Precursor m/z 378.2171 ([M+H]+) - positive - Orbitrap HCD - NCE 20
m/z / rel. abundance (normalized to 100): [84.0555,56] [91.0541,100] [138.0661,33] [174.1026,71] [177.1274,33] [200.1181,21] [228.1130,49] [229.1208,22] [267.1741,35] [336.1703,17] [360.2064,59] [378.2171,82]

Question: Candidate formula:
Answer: C23H27N3O2
Question: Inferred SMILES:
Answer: c1c(C)ccc(C(C)C)c1OC(C)C(=O)Nc1ccnn1Cc1ccccc1
